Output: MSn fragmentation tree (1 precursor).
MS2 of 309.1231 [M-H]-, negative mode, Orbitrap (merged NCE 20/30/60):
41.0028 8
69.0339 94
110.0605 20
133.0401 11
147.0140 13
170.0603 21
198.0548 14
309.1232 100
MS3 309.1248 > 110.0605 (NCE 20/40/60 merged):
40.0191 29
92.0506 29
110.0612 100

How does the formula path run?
C18H17N2O3- -(C12H9NO2)-> C6H8NO-
1. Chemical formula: C18H18N2O3
2. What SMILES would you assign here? C(C(=O)NCc1ccc(-c2ccoc2)cc1)c1c(C)noc1C
